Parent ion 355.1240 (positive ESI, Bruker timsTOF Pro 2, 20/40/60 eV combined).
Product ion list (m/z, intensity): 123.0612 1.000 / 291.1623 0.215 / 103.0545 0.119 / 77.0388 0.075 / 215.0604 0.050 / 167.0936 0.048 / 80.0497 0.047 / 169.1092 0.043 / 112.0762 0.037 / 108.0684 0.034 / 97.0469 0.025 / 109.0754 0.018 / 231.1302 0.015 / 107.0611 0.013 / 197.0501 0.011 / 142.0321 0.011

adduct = [M+H]+
candidate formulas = C10H22F3N2O6P (-0.1 ppm), C15H16F6N2O (+0.1 ppm), C15H19FN4O3S (+1.5 ppm); 95 CHNOPSFCl formulas within 10 ppm
formula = C15H19FN4O3S
smiles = COC1CN(S(=O)(=O)Cc2ccc(C)cc2F)CC1c1c[nH]nn1
